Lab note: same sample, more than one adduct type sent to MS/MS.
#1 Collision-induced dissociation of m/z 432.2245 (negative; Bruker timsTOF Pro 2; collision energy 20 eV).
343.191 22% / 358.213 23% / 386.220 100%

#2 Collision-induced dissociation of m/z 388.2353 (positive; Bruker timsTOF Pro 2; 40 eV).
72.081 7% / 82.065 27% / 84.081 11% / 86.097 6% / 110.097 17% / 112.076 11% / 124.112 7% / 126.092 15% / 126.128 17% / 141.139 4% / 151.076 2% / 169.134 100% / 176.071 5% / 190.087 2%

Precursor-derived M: 387.2263 from 432.2245 as [M+HCOO]-; 387.2280 from 388.2353 as [M+H]+.
Q: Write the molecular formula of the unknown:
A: C20H29N5O3
Q: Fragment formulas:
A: from the [M+H]+ precursor, 169.134 C9H17N2O+, 126.128 C8H16N+, 126.092 C7H12NO+, 110.097 C7H12N+, 82.065 C5H8N+
Q: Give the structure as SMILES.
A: COc1ccc(-c2cn(CC(=O)NC3CCN(C(C)C)CC3)nn2)cc1OC
Q: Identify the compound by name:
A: 2-[4-(3,4-dimethoxyphenyl)-1H-1,2,3-triazol-1-yl]-N-[1-(propan-2-yl)piperidin-4-yl]acetamide
